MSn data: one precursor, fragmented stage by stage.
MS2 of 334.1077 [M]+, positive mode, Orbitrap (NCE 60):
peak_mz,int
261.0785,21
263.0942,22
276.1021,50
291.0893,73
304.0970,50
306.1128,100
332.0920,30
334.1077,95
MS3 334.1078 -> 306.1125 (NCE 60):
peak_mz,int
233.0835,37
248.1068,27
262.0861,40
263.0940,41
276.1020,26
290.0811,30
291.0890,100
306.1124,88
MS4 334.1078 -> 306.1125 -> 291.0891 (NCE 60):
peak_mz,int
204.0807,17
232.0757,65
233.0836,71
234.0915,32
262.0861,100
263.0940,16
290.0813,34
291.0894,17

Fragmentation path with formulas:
C20H16NO4+ -(CO)-> C19H16NO3+ -(CH3)-> C18H13NO3+
{"formula": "C20H16NO4+", "smiles": "C1Oc2ccc3c(C)c4[n+](cc3c2O1)CCc1cc2c(cc1-4)OCO2", "name": "Corysamine"}
